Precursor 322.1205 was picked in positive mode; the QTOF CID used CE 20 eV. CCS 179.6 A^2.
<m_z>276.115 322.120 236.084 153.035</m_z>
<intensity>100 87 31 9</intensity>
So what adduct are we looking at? [M+H]+. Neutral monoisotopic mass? 321.1125. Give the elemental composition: C15H16FN3O4. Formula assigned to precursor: C15H17FN3O4+. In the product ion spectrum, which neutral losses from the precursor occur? CH2O2 (formic acid (or H2O + CO)) to 276.115. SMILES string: COc1ccc(C(=O)Nc2cnn(C(C)(C)C(=O)O)c2)cc1F.
